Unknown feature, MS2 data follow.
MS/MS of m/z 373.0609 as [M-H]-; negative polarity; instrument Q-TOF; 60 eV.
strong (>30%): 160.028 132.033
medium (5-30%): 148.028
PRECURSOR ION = C16H13N4O5S-
FRAGMENTS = 132.033 C7H4N2O-
FORMULA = C16H14N4O5S
NAME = 4-(2,3-dioxo-1,2,3,4-tetrahydroquinoxaline-6-sulfonamido)-N-methylbenzamide
SMILES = CNC(=O)c1ccc(NS(=O)(=O)c2ccc3[nH]c(=O)c(=O)[nH]c3c2)cc1
